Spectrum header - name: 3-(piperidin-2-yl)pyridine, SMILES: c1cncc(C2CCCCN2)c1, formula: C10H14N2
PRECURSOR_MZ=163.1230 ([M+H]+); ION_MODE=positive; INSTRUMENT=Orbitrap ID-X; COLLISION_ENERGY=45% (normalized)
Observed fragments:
| m/z | rel. int. |
|---|---|
| 91.0541 | 21 |
| 92.0493 | 98 |
| 93.0572 | 16 |
| 94.0650 | 59 |
| 117.0573 | 47 |
| 118.0651 | 100 |
| 120.0808 | 22 |
| 130.0652 | 36 |
| 131.0730 | 32 |
| 134.0965 | 18 |
| 146.0966 | 28 |
| 163.1232 | 21 |
